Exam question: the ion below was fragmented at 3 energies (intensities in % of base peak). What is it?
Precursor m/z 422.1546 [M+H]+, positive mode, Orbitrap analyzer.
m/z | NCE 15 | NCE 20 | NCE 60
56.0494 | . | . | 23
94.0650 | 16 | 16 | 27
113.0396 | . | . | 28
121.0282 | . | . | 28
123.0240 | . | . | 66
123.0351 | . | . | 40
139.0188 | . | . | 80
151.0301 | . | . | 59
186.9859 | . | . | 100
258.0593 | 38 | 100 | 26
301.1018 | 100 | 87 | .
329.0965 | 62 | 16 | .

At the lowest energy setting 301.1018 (C13H18FN2O3S+) is the base peak; at the highest, 186.9859 (C7H4FO3S+) is.
1. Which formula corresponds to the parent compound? C20H24FN3O4S
2. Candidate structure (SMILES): CCN(CC)S(=O)(=O)c1cc(C(=O)NC(C)C(=O)Nc2ccccc2)ccc1F
